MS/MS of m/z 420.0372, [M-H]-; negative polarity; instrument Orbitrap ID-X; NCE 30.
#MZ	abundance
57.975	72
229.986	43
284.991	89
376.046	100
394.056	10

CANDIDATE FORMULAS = C22H15NO4S2 (+0.5 ppm), C16H15Cl2F6NO (+2.3 ppm), C15H18ClFN3O4PS (+3.9 ppm); 131 CHNOPSFCl formulas within 5 ppm
FORMULA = C22H15NO4S2
GROUPS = carboxylic acid, lactam, thioether, benzene ring, furan
SMILES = O=C(O)c1ccc(-c2ccc(C=C3SC(=S)N(Cc4ccccc4)C3=O)o2)cc1
NAME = Leukadherin-1
